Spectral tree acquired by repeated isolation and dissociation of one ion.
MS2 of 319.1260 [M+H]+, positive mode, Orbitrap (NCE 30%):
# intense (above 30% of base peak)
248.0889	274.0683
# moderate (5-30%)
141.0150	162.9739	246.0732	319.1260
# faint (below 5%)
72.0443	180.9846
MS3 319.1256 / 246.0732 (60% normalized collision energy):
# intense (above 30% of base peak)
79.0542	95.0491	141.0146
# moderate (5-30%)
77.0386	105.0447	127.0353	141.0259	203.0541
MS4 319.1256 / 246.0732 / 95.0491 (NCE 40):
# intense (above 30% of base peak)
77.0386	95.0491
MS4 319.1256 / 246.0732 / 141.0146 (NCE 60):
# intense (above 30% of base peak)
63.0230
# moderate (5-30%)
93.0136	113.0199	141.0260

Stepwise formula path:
C17H17F2N2O2+, minus C3H7NO gives C14H10F2NO+, minus C7H7N gives C7H3F2O+
1. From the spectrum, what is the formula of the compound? C17H16F2N2O2
2. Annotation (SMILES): c1ccc(C(=O)Nc2cc(C(=O)NCC)ccc2C)c(F)c1F
